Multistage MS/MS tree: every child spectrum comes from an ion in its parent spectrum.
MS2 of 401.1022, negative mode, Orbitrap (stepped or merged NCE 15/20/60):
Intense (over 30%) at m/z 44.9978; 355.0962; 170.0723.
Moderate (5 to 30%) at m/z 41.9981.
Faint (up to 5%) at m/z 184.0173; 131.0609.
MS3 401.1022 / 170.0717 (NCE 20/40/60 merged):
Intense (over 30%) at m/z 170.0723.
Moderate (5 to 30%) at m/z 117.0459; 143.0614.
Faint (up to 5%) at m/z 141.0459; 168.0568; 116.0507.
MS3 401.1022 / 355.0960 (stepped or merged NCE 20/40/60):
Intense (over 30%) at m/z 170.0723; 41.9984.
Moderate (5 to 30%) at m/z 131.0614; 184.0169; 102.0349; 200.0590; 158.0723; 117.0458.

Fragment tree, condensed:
C19H18ClN4O4-, minus C9H10ClNO4 gives C10H8N3-
C19H18ClN4O4-, minus CH2O2 gives C18H16ClN4O2-
{"adduct": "[M+HCOO]-", "formula": "C18H17ClN4O2", "smiles": "O=C(NCCc1cnn(-c2ccccc2)n1)c1cc(Cl)cc(OC)c1"}
